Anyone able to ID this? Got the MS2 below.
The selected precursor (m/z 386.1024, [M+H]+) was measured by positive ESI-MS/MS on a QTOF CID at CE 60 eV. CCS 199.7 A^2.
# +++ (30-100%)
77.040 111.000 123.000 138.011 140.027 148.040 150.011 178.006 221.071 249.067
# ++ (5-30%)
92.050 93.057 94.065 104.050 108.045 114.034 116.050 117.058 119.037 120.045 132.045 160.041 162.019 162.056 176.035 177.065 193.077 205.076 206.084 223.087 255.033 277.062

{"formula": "C18H16ClN5O3", "smiles": "CNC(=O)c1ccc(OC)c(NC(=O)c2cn(-c3ccccc3Cl)nn2)c1"}
